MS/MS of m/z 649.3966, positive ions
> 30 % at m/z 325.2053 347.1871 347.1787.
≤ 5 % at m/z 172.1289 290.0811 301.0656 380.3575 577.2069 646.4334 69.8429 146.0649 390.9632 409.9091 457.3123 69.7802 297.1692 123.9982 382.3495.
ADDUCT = [2M+H]+
NEUTRAL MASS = 324.1950
FORMULA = C19H24N4O
FRAGMENTS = 325.2053 C19H25N4O+
RDBE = 10
GROUPS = urea; benzene ring; pyrazole
SMILES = Cn1cc(NC(=O)N2CCCc3ccccc3CC2)c(C2CC2)n1
INSTRUMENT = Bruker timsTOF Pro 2
COLLISION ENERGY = stepped 20/40/60 eV
CCS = 242.9
